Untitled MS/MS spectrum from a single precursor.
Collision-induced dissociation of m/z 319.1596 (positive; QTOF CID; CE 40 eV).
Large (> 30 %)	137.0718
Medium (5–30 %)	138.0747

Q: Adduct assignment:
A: [M+H]+
Q: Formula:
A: C16H22N4OS
Q: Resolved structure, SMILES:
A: Cc1nn(C)c(C)c1C(=O)N1CCN(Cc2ccsc2)CC1
